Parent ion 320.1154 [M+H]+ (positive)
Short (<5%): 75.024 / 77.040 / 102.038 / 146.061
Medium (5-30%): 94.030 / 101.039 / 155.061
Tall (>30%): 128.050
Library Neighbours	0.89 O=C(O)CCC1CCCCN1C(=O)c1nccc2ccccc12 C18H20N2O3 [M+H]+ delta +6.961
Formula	C17H13N5O2
Diagnostic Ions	77.040 = phenyl
Groups	amide, benzene ring, pyridine, furan
Smiles	O=C(NCc1nc(-c2ccco2)n[nH]1)c1ccc2ccccc2n1
Name	N-{[3-(furan-2-yl)-1H-1,2,4-triazol-5-yl]methyl}quinoline-2-carboxamide
Instrument	Bruker timsTOF Pro 2
Collision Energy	60 eV
Ccs	178.0
